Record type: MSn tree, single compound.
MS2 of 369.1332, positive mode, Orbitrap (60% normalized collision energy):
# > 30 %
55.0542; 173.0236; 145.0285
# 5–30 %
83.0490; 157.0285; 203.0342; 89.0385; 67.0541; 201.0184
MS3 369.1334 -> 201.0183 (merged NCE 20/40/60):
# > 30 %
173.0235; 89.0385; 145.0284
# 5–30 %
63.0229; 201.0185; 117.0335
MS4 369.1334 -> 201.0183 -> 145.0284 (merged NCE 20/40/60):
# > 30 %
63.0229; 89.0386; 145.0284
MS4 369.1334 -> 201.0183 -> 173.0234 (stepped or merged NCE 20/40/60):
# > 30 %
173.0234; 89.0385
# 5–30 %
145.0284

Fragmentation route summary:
C21H21O6+ -(C10H16O2)-> C11H5O4+ -(C2O2)-> C9H5O2+
C21H21O6+ -(C10H16O2)-> C11H5O4+ -(CO)-> C10H5O3+
Precursor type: [M+H-H2O]+
Proposed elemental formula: C21H22O7
Compound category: Phenylpropanoids and polyketides > Coumarins and derivatives > Furanocoumarins
Identify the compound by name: [3-hydroxy-2-methyl-4-(7-oxofuro[3,2-g]chromen-9-yl)oxybutan-2-yl] (Z)-2-methylbut-2-enoate
SMILES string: C(C)=C(C)C(=O)OC(C)(C)C(O)COc1c2occc2cc2ccc(=O)oc12
